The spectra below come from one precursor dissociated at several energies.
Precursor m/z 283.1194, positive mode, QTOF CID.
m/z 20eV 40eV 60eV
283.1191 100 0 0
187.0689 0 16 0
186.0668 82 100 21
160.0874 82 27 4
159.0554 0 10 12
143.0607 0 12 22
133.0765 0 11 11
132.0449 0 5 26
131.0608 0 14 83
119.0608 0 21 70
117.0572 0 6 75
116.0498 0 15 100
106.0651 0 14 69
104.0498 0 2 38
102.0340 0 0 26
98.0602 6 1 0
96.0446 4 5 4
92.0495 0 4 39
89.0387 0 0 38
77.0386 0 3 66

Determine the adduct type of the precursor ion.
[M+H]+
For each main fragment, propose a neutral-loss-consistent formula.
186.0668 C10H8N3O+, 160.0874 C9H10N3+, 143.0607 C9H7N2+, 77.0386 C6H5+
Formula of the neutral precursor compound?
C15H14N4O2
Propose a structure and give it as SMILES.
O=C(Cc1cc(C)on1)Nc1ccnn1-c1ccccc1
Name:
2-(5-methyl-1,2-oxazol-3-yl)-N-(1-phenyl-1H-pyrazol-5-yl)acetamide
